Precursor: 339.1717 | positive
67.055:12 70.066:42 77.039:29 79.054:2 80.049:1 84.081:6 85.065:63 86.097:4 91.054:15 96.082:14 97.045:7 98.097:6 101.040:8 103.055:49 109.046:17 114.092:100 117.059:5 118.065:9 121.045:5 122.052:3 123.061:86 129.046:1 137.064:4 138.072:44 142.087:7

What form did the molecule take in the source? [M+H]+
Provide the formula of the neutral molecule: C17H23FN2O4
Candidate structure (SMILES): COCc1cc(CNC(=O)CN2CCCCC(O)C2=O)ccc1F
Instrument: Bruker timsTOF Pro 2
Which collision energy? 60 eV
CCS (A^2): 169.1
